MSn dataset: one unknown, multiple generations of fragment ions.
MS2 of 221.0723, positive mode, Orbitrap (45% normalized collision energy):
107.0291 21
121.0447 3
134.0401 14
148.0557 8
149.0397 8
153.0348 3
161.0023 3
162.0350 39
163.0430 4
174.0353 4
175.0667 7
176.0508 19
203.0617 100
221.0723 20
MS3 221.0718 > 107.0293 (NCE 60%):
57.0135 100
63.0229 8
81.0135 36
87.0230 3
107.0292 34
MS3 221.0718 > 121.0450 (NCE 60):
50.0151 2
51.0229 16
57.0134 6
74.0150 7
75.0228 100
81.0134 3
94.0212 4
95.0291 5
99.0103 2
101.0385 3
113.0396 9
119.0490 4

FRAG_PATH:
C11H10FN2O2+ -(C4H6N2O2)-> C7H4F+
Precursor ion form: [M+H]+. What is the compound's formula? C11H9FN2O2. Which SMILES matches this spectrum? Cn1cncc1-c1cc(F)ccc1C(=O)O.
